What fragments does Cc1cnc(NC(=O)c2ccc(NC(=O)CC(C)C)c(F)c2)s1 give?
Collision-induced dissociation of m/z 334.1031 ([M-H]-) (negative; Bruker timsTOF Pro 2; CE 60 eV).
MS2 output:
**STRONG, 30-100%** 177.034	199.038	199.088 [C12H11N2O-]	242.093
**MEDIUM, 5-30%** 112.010 [C4H4N2S-]	116.014 [C7H2NO-]	131.037 [C8H5NO-]	134.028	156.033	158.061 [C10H8NO-]	174.092 [C11H12NO-]	262.100
**WEAK, 0-5%** 212.046
